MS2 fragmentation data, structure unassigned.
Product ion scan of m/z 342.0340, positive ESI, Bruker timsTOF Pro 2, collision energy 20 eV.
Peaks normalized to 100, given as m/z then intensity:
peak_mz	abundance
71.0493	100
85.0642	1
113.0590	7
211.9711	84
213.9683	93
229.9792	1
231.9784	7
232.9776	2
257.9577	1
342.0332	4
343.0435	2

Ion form [M+H]+; neutral M computed as 342.0340 - 1.0073 = 341.0267.
Allowing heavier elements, C14H16BrNO4 fits at +1.3 ppm (RDBE 7).
Interpreting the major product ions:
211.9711 C8H7BrNO+, loss of C6H10O3
113.0590 C6H9O2+, loss of C8H8BrNO2
71.0493 C4H7O+, loss of C10H10BrNO3
Which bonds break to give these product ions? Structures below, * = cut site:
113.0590 *C(=O)CC1CCCO1
71.0493 *C1CCCO1
The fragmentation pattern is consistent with Cc1c(NC(=O)CC2CCCO2)cc(Br)cc1C(=O)O, formula C14H16BrNO4.
Stereo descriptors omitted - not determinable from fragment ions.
